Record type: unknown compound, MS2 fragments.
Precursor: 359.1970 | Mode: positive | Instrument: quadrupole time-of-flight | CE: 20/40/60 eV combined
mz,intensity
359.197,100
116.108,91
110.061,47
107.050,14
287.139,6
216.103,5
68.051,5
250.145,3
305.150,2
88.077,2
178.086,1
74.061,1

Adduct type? [M+H]+. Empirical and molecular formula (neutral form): C20H26N2O4. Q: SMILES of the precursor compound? C1COCCN(C(=O)Cc2ccc(OCc3c(C)noc3C)cc2)C1C.
